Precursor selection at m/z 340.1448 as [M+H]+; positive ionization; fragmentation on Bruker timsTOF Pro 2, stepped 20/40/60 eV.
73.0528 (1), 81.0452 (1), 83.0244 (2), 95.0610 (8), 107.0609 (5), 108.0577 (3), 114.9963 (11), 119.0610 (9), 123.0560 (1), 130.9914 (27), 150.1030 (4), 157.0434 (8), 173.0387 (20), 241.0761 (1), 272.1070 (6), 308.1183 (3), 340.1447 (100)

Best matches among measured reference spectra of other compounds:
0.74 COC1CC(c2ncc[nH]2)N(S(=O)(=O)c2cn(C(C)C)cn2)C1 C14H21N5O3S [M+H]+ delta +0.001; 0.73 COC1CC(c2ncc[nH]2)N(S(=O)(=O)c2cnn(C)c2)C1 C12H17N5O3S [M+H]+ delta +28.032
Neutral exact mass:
339.1365
Which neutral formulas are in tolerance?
C10H20F2N7O2P (-2.6 ppm), C8H20F3N5O6 (+2.8 ppm), C14H21N5O3S (+3.0 ppm), C14H24ClF2N3S (+8.2 ppm); 49 CHNOPSFCl formulas within 10 ppm
Write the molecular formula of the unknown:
C14H21N5O3S
Which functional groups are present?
methoxy; sulfonamide; pyrrolidine; imidazole; pyrazole
Top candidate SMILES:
COC1CC(c2ncc[nH]2)N(S(=O)(=O)c2cnn(C(C)C)c2)C1
